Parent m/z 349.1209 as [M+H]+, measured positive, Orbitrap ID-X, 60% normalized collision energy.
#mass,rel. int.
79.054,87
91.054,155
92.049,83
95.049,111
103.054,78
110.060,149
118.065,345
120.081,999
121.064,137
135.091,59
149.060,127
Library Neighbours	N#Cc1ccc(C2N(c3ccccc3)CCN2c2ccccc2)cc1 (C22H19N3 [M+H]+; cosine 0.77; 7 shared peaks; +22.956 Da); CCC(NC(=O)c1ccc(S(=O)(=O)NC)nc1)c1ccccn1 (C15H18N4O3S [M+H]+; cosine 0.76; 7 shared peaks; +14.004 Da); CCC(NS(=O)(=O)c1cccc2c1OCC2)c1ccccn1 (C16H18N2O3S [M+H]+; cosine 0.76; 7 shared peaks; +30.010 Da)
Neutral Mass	348.1144
Formula	C17H20N2O4S
Groups	carboxylic acid, sulfonamide, benzene ring, pyridine
Name	3-{[(3-ethylpyridin-2-yl)methyl]sulfamoyl}-4,5-dimethylbenzoic acid
Smiles	CCc1cccnc1CNS(=O)(=O)c1cc(C(=O)O)cc(C)c1C
